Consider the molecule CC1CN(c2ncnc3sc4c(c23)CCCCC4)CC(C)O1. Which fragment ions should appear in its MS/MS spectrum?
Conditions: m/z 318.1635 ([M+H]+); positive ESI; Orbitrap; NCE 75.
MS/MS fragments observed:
58.065 <328>; 164.040 <190>; 177.048 <228>; 190.043 <292>; 203.064 <294>; 204.059 <277>; 205.079 <999>; 230.075 <194>; 232.090 <222>; 233.111 <750>; 260.122 <985>; 318.164 <550>
